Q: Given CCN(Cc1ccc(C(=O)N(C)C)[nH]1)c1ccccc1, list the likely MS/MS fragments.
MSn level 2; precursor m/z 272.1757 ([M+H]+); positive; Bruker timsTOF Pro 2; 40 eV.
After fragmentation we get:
│ MZ │ intensity │ annotation │
│ 72.045 │ 19 │ C3H6NO+ │
│ 78.035 │ 54 │ C5H4N+ │
│ 93.060 │ 7 │  │
│ 106.029 │ 100 │ C6H4NO+ │
│ 106.065 │ 14 │ C7H8N+ │
│ 119.073 │ 13 │ C8H9N+ │
│ 134.097 │ 50 │ C9H12N+ │
│ 151.086 │ 10 │ C8H11N2O+ │
│ 171.055 │ 7 │  │
│ 198.077 │ 18 │ C12H10N2O+ │
│ 227.118 │ 7 │ C14H15N2O+ │
